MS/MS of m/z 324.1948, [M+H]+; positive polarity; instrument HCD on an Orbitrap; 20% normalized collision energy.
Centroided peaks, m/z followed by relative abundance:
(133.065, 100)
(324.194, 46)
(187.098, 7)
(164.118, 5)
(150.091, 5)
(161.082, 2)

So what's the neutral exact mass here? 323.1885. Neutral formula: C21H25NO2. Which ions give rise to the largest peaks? 187.098 C12H13NO+; 164.118 C11H16O+; 150.091 C9H12NO+; 133.065 C9H9O+. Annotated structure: C1CC(CNC(=O)c2cc(C)cc(C)c2)(c2ccccc2)CCO1.
